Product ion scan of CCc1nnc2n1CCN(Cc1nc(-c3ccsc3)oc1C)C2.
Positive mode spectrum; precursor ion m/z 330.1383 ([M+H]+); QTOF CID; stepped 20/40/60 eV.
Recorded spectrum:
strong (>30%): 110.006 153.114 [C7H13N4+] 178.033 [C9H8NOS+] 330.139 [C16H20N5OS+]
medium (5-30%): 124.087 [C6H10N3+] 137.083 [C6H9N4+] 151.098 [C7H11N4+] 152.106 180.029
weak (<5%): 110.072 [C5H8N3+] 180.047 [C9H10NOS+]
Collision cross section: 171.0
